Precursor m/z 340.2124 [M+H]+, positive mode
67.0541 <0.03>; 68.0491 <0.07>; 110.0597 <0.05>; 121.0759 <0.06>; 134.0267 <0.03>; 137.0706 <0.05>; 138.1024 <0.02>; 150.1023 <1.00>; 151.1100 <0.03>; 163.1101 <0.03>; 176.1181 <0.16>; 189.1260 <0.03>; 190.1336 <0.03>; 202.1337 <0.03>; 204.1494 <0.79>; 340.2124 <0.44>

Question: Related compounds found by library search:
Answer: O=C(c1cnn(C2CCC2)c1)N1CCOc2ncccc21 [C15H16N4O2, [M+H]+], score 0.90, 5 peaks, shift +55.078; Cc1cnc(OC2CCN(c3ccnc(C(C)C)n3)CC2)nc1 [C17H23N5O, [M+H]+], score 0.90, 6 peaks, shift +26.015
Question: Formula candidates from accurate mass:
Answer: C14H25F4N5 (+1.5 ppm), C19H25N5O (-2.3 ppm), C13H30ClN5O3 (+4.1 ppm); 11 CHNOPSFCl formulas within 5 ppm
Question: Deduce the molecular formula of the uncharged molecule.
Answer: C19H25N5O
Question: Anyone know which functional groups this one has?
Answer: pyrrolidine; pyrimidine
Question: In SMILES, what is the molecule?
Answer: CC(C)c1nccc(N2CCC(COc3ccc(C4CC4)nn3)C2)n1
Question: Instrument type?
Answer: Orbitrap ID-X
Question: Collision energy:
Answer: 45% (normalized)
